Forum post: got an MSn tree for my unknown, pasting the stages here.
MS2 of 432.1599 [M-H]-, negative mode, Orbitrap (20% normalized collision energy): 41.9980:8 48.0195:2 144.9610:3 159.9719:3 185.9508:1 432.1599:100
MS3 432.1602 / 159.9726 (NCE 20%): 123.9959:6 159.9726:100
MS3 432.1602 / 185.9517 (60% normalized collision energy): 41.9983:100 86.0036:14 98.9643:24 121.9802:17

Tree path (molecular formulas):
C23H28Cl2N3O-, minus C17H24N2O gives C6H4Cl2N-
C23H28Cl2N3O-, minus C16H26N2 gives C7H2Cl2NO-
{"formula": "C23H29Cl2N3O", "smiles": "CCCCN1CCC(N(Cc2ccccc2)C(=O)Nc2ccc(Cl)c(Cl)c2)CC1", "name": "NAcM-OPT"}
